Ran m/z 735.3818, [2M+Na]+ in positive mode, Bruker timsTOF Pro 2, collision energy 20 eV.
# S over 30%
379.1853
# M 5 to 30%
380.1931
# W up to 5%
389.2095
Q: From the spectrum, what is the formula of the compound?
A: C18H24N6O2
Q: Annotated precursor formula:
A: C36H48N12NaO4+
Q: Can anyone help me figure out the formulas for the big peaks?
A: 379.1853 C18H24N6NaO2+
